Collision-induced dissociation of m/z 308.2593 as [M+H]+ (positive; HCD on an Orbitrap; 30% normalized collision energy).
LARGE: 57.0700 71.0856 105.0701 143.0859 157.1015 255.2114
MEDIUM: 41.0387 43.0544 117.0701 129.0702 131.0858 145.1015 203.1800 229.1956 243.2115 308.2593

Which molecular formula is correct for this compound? C19H33NO2. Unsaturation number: 4. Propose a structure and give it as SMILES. CCCCCCCCc1ccc(CCC(N)(CO)CO)cc1. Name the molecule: Fingolimod.
